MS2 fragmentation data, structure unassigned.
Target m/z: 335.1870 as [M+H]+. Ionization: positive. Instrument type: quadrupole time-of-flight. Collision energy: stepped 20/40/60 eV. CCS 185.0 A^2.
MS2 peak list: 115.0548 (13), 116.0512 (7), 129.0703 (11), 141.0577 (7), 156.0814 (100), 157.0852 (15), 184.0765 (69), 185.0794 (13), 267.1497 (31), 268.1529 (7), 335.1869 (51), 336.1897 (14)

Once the [M+H]+ adduct is accounted for, M = 335.1870 - 1.0073 = 334.1797 Da.
Even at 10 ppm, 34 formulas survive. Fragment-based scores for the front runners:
C20H22N4O +1.1 ppm, 81%
C10H20F2N10O +2.3 ppm, 75%
C17H23FN4O2 -2.3 ppm, 78%
C8H25F2N8O2P -2.7 ppm, 75%
C18H27N2O2P -3.9 ppm, 70%
Note: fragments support C20H22N4O best. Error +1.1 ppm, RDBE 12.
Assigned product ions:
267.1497 C17H19N2O+, loss of C3H4N2
184.0765 C12H10NO+, loss of C8H13N3
156.0814 C11H10N+, loss of C9H13N3O
141.0577 C10H7N+, loss of C10H16N3O
116.0512 C8H6N+, loss of C12H17N3O
Annotated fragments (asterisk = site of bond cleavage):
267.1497 *C1CCCN(C(=O)c2cc(C)nc3ccc(C)cc23)C1
184.0765 *C(=O)c1cc(C)nc2ccc(C)cc12
156.0814 *c1cc(C)nc2ccc(C)cc12
On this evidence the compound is 4-[3-(1H-imidazol-1-yl)piperidine-1-carbonyl]-2,6-dimethylquinoline (C20H22N4O), SMILES Cc1ccc2nc(C)cc(C(=O)N3CCCC(n4ccnc4)C3)c2c1.
